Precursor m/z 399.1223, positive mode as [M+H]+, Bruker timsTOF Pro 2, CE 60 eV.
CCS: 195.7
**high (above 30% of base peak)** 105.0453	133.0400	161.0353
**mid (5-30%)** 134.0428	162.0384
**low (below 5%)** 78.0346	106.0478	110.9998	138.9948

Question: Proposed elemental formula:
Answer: C20H19ClN4O3
Question: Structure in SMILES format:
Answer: O=C(c1ccc(Cl)cc1)N1CCCN(C(=O)c2ccc3[nH]c(=O)[nH]c3c2)CC1
